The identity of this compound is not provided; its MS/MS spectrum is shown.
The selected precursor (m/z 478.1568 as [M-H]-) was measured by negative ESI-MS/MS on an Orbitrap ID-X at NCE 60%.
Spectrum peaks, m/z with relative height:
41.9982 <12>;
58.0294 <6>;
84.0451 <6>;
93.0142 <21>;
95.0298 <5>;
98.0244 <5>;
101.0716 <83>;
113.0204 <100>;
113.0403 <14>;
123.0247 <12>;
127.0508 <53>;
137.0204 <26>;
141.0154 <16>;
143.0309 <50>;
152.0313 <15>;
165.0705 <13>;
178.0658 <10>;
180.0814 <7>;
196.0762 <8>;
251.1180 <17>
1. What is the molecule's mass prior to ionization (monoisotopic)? 479.1657
2. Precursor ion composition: C26H22F2N3O4-
3. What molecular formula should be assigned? C26H23F2N3O4
4. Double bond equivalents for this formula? 16
5. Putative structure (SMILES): CC(NC(=O)C(O)c1cc(F)cc(F)c1)C(=O)NC1C(=O)N(C)c2ccccc2-c2ccccc21
